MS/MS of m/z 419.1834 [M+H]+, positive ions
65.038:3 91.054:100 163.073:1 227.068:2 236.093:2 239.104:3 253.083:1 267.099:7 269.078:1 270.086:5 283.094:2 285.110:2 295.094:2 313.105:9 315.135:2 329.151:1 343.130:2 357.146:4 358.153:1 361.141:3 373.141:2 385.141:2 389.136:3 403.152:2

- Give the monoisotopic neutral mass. 418.1753
- Elemental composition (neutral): C22H22N6O3
- Interpreted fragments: 389.136 C20H17N6O3+, 357.146 C20H17N6O+, 313.105 C14H13N6O3+, 267.099 C13H11N6O+, 91.054 C7H7+
- The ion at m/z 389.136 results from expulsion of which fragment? C2H6
- In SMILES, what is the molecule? c1ccccc1CNc1nc(Nc2cc(OC)c(OC)c(OC)c2)nc2nccnc12
- Instrument: Orbitrap ID-X
- Collision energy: 60% (normalized)
